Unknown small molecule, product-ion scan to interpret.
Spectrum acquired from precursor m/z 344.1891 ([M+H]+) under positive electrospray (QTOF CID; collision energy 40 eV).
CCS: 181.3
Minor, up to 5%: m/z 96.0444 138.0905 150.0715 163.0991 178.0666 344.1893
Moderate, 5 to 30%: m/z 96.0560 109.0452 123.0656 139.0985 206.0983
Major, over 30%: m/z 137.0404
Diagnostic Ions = 109.0452 = fluorobenzyl
Formula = C18H22FN5O
Smiles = Cc1cc(C(=O)N2CCC(N(C)Cc3nccc(N)n3)C2)ccc1F
